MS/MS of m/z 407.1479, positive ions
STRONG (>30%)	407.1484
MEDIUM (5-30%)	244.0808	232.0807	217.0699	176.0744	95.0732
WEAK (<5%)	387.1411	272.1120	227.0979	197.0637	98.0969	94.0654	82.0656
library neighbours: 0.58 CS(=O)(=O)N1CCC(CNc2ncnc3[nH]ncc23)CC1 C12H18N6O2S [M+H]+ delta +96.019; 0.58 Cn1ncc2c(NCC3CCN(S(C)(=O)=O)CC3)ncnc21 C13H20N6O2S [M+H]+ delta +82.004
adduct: [M+H]+
neutral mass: 406.1399
candidate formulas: C15H21F3N6O2S (+1.8 ppm), C12H29Cl2N6O3P (-2.4 ppm), C19H24Cl2N6 (-8.2 ppm); 174 CHNOPSFCl formulas within 10 ppm
formula: C15H21F3N6O2S
fragments: 244.0808 C9H9F3N5+; 232.0807 C8H9F3N5+; 217.0699 C8H8F3N4+
groups: sulfonamide, piperidine, trifluoromethyl
smiles: Cc1c(NCC2CCN(S(C)(=O)=O)CC2)nn2c(C(F)(F)F)nnc2c1C
instrument: Bruker timsTOF Pro 2
collision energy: 20/40/60 eV combined
ccs: 181.7
